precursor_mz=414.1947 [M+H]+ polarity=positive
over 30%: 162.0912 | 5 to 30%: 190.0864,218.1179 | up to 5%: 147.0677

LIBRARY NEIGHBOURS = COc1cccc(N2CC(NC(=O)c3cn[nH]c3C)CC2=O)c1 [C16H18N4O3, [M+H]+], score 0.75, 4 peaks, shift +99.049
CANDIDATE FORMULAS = C20H31NO6S (+0.5 ppm), C23H28ClN3O2 (+1.0 ppm), C13H31N7O4S2 (-1.1 ppm), C12H26F2N9O3P (+2.4 ppm); 46 CHNOPSFCl formulas within 5 ppm
FORMULA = C23H28ClN3O2
PRECURSOR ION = C23H29ClN3O2+
FRAGMENTS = 218.1179 C13H16NO2+; 190.0864 C11H12NO2+; 162.0912 C10H12NO+
GROUPS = lactam; methoxy; tertiary amine; aniline nitrogen; benzene ring; piperazine; aryl chloride
SMILES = COc1cccc2c1CCC(=O)N2CCCN1CCN(c2cccc(Cl)c2)CC1
INSTRUMENT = Orbitrap ID-X
COLLISION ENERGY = NCE 60%
